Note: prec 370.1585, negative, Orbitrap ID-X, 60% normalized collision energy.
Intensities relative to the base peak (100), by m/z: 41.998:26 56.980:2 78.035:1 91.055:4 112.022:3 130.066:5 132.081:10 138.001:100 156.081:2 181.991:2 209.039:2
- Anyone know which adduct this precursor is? [M-H]-
- Formula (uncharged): C20H25N3O2S
- Peak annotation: 138.001 C6H4NOS-, 132.081 C9H10N-, 130.066 C9H8N-, 91.055 C7H7-, 41.998 CNO-
- Structural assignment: CCNC(=O)c1cc(NC(=O)N2CCCC2c2cccc(C)c2)c(C)s1
